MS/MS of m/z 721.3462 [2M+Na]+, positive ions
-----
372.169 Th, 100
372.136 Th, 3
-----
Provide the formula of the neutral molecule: C21H23N3O2. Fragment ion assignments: 372.169 C21H23N3NaO2+. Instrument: Bruker timsTOF Pro 2. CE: 20/40/60 eV combined. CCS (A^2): 258.2.
